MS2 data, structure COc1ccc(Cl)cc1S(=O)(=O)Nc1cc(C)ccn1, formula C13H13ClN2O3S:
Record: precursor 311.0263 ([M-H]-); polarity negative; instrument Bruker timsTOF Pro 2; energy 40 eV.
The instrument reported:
strong (>30%): 105.0458 107.0612 151.9911
medium (5-30%): 179.0605 196.0635
weak (<5%): 196.0691 215.0402 231.0319
